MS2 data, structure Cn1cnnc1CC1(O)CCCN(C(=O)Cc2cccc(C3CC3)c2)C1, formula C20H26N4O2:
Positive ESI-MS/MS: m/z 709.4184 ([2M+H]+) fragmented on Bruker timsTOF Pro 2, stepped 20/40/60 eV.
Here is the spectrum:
-----
- 355.213 / 100
- 197.141 / 27
- 179.132 / 5
-----
